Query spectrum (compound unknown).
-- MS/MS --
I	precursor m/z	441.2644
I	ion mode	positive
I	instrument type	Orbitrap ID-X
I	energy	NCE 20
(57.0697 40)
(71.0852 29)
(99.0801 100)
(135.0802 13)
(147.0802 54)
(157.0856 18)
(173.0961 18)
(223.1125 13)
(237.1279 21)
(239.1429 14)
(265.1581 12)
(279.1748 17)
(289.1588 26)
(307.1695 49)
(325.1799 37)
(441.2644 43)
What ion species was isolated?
[M+H-H2O]+
Suggest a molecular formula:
C27H38O6
Resolved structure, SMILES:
CC(C)(C)CC(=O)OCC(=O)C1(O)CCC2C3CCC4=CC(=O)C=CC4(C)C3C(O)CC21C
Annotated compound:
prednisolone tebutate
